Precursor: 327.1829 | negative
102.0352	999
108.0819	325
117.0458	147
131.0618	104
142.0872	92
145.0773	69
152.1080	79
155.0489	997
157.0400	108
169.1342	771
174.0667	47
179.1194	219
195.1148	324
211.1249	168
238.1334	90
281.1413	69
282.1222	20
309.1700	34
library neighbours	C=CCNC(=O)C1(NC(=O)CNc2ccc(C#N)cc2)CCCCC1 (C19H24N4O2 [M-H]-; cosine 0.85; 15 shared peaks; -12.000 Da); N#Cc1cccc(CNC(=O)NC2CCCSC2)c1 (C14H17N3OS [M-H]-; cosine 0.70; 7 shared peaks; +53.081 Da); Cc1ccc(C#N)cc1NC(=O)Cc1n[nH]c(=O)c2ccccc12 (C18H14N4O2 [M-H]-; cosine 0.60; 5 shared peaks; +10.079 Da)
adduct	[M-H]-
neutral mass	328.1899
formula	C18H24N4O2
smiles	CCNC(=O)C1(NC(=O)CNc2ccc(C#N)cc2)CCCCC1
instrument	Bruker timsTOF Pro 2
collision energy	40 eV
ccs	186.5
